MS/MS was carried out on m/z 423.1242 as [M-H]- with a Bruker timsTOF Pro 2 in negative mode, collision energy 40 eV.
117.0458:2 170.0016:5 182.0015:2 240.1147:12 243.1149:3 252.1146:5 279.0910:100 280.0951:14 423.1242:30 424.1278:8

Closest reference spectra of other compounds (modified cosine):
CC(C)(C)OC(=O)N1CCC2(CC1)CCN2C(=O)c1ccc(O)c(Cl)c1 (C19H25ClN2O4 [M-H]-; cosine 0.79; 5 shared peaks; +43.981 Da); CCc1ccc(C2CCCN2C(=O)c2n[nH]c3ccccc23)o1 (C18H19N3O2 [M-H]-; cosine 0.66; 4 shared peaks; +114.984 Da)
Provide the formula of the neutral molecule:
C22H21ClN4O3
Major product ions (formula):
279.0910 C14H16ClN2O2-; 252.1146 C15H14N3O-; 240.1147 C14H14N3O-
Report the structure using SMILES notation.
O=C(c1cc(O)cc(Cl)c1)N1CCC2C1CCCN2C(=O)c1n[nH]c2ccccc12
